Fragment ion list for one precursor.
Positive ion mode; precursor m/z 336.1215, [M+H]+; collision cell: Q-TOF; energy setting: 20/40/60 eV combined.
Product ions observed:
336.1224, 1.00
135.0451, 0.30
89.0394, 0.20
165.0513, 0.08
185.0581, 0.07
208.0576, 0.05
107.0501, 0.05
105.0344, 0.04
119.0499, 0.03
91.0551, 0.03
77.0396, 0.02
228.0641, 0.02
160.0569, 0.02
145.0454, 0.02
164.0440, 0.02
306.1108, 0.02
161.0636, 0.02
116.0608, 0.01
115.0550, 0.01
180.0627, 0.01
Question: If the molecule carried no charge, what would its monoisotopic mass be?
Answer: 335.1133
Question: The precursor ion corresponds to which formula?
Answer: C18H17F3NO2+
Question: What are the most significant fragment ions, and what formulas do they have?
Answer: 185.0581 C10H8F3+, 165.0513 C10H7F2+, 135.0451 C8H7O2+
Question: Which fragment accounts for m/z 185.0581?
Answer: C10H8F3+
Question: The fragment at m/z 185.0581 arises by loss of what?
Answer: C8H9NO2
Question: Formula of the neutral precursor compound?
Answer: C18H16F3NO2
Question: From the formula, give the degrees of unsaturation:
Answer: 10
Question: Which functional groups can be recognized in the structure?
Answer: amide, alcohol, benzene ring, trifluoromethyl
Question: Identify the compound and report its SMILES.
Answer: O=C(c1cccc(CO)c1)N1CCc2c(cccc2C(F)(F)F)C1
Question: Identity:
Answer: {3-[5-(trifluoromethyl)-1,2,3,4-tetrahydroisoquinoline-2-carbonyl]phenyl}methanol
